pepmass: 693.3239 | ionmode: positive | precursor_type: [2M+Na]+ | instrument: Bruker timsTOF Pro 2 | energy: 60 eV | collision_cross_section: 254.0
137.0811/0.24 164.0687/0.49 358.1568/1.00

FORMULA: C17H25N3O2S
FRAGMENTS: 164.0687 C7H11NNaO2+
SMILES: C=CCN(C(=O)C(NC(C)=O)C(C)C)c1nc2c(s1)CCCC2
